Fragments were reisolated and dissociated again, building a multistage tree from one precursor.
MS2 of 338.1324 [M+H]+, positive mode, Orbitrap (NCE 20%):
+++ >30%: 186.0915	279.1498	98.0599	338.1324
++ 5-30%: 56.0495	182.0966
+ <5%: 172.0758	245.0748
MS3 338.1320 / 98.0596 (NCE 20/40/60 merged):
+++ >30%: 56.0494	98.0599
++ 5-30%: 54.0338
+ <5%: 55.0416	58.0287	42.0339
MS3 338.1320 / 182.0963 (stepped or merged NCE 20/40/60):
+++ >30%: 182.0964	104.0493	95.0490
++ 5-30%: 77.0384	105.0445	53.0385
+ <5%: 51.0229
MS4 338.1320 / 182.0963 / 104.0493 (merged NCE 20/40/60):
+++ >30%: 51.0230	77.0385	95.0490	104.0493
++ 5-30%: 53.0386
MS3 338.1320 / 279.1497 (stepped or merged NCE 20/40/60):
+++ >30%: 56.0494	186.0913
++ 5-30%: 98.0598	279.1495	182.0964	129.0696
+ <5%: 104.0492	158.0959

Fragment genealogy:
C19H20N3OS+, minus C14H12N2S gives C5H8NO+
C19H20N3OS+, minus CHNS gives C18H19N2O+
Question: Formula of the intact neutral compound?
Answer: C19H19N3OS
Question: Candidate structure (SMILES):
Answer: CC1=C(C(=O)Nc2ccccc2)C(c2ccccc2)NC(=S)N1C
